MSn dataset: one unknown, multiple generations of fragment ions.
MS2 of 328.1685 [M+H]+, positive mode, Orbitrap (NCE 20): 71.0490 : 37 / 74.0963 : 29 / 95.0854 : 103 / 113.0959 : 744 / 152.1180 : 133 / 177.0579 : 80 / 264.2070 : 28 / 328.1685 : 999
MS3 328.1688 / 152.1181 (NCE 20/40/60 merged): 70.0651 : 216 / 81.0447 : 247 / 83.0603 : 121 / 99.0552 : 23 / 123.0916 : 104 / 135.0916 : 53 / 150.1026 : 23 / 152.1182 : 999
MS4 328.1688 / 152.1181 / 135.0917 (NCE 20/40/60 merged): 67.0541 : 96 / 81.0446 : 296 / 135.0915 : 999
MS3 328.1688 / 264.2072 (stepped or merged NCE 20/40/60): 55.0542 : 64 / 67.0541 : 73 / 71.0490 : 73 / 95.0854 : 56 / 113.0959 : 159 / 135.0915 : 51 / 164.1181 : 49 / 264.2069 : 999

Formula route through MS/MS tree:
C15H26N3O3S+, minus C7H12O3S gives C8H14N3+, minus H3N gives C8H11N2+
FORMULA	C15H25N3O3S
SMILES	O=S(=O)(CCC1CCCOC1)N1CCCC(c2ccn[nH]2)C1
NAME	1-[2-(oxan-3-yl)ethanesulfonyl]-3-(1H-pyrazol-5-yl)piperidine
